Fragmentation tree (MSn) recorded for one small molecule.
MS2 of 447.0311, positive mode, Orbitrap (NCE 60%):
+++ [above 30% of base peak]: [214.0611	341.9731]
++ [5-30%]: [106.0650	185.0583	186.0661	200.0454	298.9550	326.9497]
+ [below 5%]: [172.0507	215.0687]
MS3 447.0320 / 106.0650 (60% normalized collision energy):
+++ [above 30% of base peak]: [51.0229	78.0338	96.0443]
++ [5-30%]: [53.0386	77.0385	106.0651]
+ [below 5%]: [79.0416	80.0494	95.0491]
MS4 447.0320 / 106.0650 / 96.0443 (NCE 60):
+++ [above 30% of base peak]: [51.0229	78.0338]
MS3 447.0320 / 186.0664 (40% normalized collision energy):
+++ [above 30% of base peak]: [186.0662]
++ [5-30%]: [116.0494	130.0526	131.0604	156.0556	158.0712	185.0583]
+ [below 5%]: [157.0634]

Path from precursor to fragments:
C18H16IN4O2+, minus C11H8IN3O2 gives C7H8N+
C18H16IN4O2+, minus C8H8INO gives C10H8N3O+
So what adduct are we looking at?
[M+H]+
Which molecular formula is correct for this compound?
C18H15IN4O2
SMILES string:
COc1cc2c(cc1I)ncc1[nH]c(=O)n(C(C)c3ccccn3)c12
